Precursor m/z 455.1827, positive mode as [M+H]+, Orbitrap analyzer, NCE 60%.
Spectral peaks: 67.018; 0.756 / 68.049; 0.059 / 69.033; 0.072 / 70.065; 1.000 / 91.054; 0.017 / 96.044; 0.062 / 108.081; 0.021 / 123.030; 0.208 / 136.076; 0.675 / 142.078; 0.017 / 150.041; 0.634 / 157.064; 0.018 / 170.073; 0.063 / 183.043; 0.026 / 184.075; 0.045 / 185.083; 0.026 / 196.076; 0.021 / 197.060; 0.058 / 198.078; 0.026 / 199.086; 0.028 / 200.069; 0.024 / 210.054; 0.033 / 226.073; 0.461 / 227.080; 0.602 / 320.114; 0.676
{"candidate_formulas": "C25H22N6O3 (+0.2 ppm), C17H26N8O5S (+1.6 ppm), C18H28F2N2O9 (-1.9 ppm), C15H28F5N4O4P (-3.1 ppm); 120 CHNOPSFCl formulas within 5 ppm", "formula": "C25H22N6O3", "smiles": "CC#CC(=O)N1CCC(n2c(=O)n(-c3ccc(Oc4ccccc4)cc3)c3c(N)ncnc32)C1", "name": "Tirabrutinib"}
